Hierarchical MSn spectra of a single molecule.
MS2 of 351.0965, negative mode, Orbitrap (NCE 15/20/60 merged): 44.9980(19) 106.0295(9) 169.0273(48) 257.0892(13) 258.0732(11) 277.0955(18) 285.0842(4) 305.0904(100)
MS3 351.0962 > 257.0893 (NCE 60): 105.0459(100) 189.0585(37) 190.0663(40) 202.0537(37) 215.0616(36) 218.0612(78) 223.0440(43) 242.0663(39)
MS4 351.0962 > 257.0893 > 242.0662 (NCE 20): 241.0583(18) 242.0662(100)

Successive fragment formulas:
C17H14F3N2O3- -(C2H3FO3)-> C15H11F2N2- -(CH3)-> C14H8F2N2-
Precursor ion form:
[M+HCOO]-
What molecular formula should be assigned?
C16H13F3N2O
Exam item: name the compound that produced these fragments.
2-(1-cyanocyclopropyl)-N-{3-[4-(trifluoromethyl)phenyl]prop-2-yn-1-yl}acetamide
Enter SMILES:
c1cc(C(F)(F)F)ccc1C#CCNC(=O)CC1(C#N)CC1
